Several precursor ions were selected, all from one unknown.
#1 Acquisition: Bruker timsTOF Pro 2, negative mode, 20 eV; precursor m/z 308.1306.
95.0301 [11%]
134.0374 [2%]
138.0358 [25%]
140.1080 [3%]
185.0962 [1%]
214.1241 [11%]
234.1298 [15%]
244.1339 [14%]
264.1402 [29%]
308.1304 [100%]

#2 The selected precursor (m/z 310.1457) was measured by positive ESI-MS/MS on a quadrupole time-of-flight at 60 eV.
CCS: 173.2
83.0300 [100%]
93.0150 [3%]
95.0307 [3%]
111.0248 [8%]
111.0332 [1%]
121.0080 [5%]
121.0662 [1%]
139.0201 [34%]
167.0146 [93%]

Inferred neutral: 309.1379 from 308.1306 as [M-H]-; 309.1384 from 310.1457 as [M+H]+
Predicted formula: C16H20FNO4. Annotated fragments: from the [M-H]- precursor, 264.1402 C15H19FNO2-; 244.1339 C15H18NO2-; 234.1298 C14H17FNO-; 138.0358 C7H5FNO-; 95.0301 C6H4F-. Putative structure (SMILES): CCCC1(CO)CCN(C(=O)c2ccc(C(=O)O)cc2F)C1.
